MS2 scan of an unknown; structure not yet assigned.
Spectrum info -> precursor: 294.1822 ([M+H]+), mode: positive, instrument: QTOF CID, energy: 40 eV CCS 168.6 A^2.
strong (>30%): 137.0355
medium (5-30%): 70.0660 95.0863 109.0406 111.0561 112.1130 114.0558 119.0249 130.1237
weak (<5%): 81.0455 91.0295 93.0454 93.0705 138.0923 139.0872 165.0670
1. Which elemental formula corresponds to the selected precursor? C15H24N3O3+
2. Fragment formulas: 137.0355 C6H5N2O2+, 114.0558 C5H8NO2+, 111.0561 C5H7N2O+
3. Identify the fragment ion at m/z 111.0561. C5H7N2O+
4. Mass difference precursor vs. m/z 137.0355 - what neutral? C9H19NO
5. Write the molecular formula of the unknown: C15H23N3O3
6. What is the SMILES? CCOc1ncccc1NC(=O)N1CCCC1CC(C)O
